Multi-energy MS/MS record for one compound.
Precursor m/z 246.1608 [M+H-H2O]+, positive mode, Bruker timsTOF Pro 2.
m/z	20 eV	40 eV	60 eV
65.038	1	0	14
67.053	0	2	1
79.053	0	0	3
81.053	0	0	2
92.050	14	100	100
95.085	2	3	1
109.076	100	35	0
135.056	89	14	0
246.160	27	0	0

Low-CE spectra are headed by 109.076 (C6H9N2+); high-CE spectra are headed by 92.050 (C6H6N+).
1. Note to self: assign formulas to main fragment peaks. 135.056 C7H7N2O+, 109.076 C6H9N2+, 92.050 C6H6N+, 65.038 C5H5+
2. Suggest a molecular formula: C14H21N3O2
3. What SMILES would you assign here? O=C(NCc1ccccn1)NCC1(O)CCCCC1
